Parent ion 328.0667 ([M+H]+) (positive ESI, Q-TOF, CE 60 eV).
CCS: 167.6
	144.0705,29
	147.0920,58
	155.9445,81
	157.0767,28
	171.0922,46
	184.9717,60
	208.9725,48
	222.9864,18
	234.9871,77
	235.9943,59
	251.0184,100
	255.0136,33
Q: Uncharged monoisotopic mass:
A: 327.0582
Q: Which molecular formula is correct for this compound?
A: C13H18BrN3O2
Q: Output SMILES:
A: CNC(=O)CC1(O)CCCN(c2cncc(Br)c2)C1
